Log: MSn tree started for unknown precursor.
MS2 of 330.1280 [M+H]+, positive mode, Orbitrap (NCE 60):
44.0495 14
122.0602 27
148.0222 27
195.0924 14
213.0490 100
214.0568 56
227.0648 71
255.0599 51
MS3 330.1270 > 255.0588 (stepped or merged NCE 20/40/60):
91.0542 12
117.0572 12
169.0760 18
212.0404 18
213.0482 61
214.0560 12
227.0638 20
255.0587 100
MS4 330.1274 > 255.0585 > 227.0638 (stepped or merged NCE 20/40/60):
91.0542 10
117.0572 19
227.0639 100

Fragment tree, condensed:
C17H20N3O2S+ -(C3H9NO)-> C14H11N2OS+ -(CO)-> C13H11N2S+
formula	C17H19N3O2S
smiles	COCCNC(=O)CCc1csc2nc(-c3ccccc3)cn12
